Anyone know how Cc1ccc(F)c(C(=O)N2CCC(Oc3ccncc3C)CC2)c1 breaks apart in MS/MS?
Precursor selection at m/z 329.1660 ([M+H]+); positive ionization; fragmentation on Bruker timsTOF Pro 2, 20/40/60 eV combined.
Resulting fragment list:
83.030;4
109.045;22 C7H6F+
110.060;48 C6H8NO+
137.040;100 C8H6FO+
220.113;38 C13H15FNO+
246.092;2
329.166;3 C19H22FN2O2+
